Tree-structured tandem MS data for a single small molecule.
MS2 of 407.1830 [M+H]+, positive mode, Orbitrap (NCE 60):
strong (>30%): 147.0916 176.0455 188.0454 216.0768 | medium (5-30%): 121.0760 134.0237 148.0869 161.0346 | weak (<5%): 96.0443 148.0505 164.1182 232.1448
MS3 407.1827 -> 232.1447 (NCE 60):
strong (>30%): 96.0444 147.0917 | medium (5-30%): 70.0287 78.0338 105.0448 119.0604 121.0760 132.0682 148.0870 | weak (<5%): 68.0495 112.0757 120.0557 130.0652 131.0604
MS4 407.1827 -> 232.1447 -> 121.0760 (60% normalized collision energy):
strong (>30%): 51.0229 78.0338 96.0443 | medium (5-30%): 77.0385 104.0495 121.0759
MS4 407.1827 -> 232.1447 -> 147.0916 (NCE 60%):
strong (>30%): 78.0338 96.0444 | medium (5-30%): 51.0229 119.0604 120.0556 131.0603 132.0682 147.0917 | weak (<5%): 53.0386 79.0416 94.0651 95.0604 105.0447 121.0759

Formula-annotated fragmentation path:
C21H23N6O3+ -(C8H5N3O2)-> C13H18N3O+ -(C6H9NO)-> C7H9N2+
C21H23N6O3+ -(C8H5N3O2)-> C13H18N3O+ -(C4H7NO)-> C9H11N2+
Question: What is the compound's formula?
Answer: C21H22N6O3
Question: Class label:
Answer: Piperazines
Question: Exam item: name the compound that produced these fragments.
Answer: 7-{4-OXO-4-[4-(2-PYRIDYL)PIPERAZINO]BUTYL}FURO[2',3':4,5]PYRROLO[1,2-D][1,2,4]TRIAZIN-8(7H)-ONE
Question: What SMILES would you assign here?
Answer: c1nn(CCCC(=O)N2CCN(c3ccccn3)CC2)c(=O)c2cc3occc3n12
